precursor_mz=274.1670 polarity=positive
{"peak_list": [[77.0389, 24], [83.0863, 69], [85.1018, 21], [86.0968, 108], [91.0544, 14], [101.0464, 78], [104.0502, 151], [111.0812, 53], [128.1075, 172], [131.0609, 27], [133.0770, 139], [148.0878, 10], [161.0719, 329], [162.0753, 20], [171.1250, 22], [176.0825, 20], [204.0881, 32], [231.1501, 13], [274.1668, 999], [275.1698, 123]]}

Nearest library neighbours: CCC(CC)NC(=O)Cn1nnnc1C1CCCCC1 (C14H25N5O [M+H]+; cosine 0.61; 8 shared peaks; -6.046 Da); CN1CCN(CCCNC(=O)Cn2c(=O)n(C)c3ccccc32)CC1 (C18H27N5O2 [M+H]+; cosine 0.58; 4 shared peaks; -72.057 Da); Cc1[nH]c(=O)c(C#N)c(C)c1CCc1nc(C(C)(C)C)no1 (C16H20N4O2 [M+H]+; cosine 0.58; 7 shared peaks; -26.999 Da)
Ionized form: [M+H]+
Neutral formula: C14H19N5O
Annotate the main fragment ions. 128.1075 C7H14NO+, 111.0812 C7H11O+, 86.0968 C5H12N+
How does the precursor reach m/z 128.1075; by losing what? C7H6N4
Is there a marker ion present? 77.0389 = phenyl
Which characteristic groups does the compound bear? amide, benzene ring
Please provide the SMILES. n1c(-c2ccccc2)nnn1CC(=O)NC(C)(C)CC
Which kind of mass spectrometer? Bruker timsTOF Pro 2
Which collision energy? stepped 20/40/60 eV
Collision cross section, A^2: 172.3
